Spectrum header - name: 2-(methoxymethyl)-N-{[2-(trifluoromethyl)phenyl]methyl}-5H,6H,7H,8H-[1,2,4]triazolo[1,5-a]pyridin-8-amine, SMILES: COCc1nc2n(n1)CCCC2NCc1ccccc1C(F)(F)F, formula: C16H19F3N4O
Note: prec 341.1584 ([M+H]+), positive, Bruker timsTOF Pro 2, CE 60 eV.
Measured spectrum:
68.0497  3% <C4H6N+>; 82.0401  4% <C3H4N3+>; 108.0559  8% <C5H6N3+>; 109.0453  36% <C7H6F+>; 119.0293  4% <C8H4F+>; 134.0722  3%; 135.0797  8%; 136.0874  9% <C7H10N3+>;
139.0360  4% <C8H5F2+>; 159.0424  100% <C8H6F3+>
CCS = 169.4
